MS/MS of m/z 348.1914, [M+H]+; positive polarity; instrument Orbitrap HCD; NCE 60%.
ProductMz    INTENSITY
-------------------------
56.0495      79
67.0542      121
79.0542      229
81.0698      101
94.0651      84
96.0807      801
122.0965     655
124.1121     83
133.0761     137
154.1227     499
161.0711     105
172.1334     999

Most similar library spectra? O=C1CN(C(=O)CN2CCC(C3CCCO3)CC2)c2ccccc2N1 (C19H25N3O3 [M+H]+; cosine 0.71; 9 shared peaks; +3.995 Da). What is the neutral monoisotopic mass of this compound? 347.1845. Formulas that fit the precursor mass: C18H25N3O4 (-1.1 ppm), C13H28F3N3O2S (-3.8 ppm), C11H22F5N7 (-4.5 ppm); 20 CHNOPSFCl formulas within 5 ppm. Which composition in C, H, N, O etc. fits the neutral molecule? C18H25N3O4. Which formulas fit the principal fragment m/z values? 172.1334 C9H18NO2+, 154.1227 C9H16NO+, 122.0965 C8H12N+, 96.0807 C6H10N+, 79.0542 C6H7+. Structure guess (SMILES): COCC1(O)CCN(C(C)C(=O)N2CC(=O)Nc3ccccc32)CC1.
